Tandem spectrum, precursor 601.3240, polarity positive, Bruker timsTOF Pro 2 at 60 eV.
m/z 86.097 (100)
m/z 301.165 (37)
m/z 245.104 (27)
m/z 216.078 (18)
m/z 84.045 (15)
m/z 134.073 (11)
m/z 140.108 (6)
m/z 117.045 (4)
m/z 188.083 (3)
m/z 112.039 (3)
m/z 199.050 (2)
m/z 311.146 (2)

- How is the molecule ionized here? [2M+H]+
- From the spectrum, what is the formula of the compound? C16H20N4O2
- What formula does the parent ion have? C32H41N8O4+
- What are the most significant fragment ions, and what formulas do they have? 301.165 C16H21N4O2+, 245.104 C12H13N4O2+, 86.097 C5H12N+
- Number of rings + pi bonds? 9
- Structural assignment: CC(C)CN1CC(C(=O)NCc2cncc(C#N)c2)CC1=O
